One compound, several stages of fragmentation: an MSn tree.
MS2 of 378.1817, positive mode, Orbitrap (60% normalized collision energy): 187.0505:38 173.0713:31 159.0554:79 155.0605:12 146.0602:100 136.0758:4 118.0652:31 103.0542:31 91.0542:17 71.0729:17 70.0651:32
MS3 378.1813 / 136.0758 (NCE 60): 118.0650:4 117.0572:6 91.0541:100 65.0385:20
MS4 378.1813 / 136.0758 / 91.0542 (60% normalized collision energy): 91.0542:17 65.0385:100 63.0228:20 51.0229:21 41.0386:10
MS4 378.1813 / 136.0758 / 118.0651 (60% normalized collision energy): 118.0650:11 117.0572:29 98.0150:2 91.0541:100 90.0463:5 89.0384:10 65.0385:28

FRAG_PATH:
C22H24N3O3+, minus C14H14N2O2 gives C8H10NO+, minus CH3NO gives C7H7+
C22H24N3O3+, minus C14H14N2O2 gives C8H10NO+, minus H2O gives C8H8N+
What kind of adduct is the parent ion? [M+H]+
Assigned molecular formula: C22H23N3O3
Structure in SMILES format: CC(C)Cn1nc(CC(=O)NCC(=O)c2ccccc2)c2ccccc2c1=O
Structure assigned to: EiM08-38448
